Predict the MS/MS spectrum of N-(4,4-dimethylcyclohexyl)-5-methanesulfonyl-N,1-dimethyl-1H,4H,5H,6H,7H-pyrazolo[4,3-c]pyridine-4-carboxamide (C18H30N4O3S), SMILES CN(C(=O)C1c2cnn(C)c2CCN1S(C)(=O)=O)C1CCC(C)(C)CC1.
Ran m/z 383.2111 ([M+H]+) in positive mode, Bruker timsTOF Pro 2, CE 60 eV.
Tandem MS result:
214.0654  12, 150.1034  3 "C8H12N3+", 140.1439  33 "C9H18N+", 136.0876  100 "C7H10N3+", 135.0795  7 "C9H11O+", 134.0718  15 "C7H8N3+", 122.0724  3 "C6H8N3+", 121.0764  10 "C7H9N2+",
119.0608  3 "C7H7N2+", 109.0766  67 "C6H9N2+", 108.0685  4 "C6H8N2+", 107.0610  5 "C6H7N2+", 82.0653  3 "C5H8N+", 80.0498  4 "C5H6N+"
CCS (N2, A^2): 195.2
